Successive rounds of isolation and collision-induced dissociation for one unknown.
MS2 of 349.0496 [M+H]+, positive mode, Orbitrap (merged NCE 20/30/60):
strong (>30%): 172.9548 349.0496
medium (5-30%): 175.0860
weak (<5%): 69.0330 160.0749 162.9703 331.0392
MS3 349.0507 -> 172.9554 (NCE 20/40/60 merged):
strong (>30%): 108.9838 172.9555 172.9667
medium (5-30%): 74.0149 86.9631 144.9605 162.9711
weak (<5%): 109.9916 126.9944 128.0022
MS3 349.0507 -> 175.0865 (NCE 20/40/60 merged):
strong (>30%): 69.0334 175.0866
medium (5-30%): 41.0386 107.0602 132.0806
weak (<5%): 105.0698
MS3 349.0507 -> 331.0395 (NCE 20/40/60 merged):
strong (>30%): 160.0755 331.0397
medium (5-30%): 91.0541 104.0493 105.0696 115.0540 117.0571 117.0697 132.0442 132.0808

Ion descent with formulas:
C17H15Cl2N2O2+ -(C10H12N2O)-> C7H3Cl2O+
C17H15Cl2N2O2+ -(C7H4Cl2O)-> C10H11N2O+
C17H15Cl2N2O2+ -(H2O)-> C17H13Cl2N2O+
Determine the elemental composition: C17H14Cl2N2O2
Resolved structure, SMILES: O=C(Nc1ccc(N2CCCC2=O)cc1)c1ccc(Cl)c(Cl)c1
State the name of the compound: 3,4-dichloro-N-[4-(2-oxo-1-pyrrolidinyl)phenyl]benzamide
